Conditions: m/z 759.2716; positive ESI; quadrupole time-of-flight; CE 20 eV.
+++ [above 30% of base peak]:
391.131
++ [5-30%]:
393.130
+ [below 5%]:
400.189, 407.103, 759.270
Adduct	[2M+Na]+
Formula	C17H24N2O5S
